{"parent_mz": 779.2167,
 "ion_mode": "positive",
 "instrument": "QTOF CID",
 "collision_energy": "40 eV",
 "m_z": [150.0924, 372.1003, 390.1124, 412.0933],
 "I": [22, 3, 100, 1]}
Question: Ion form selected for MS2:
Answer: [2M+H]+
Question: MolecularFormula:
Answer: C18H19N3O5S
Question: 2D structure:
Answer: c1sc(CNC(=O)C2CC(=O)N(c3cc(C)ccc3OC)C2)nc1C(=O)O
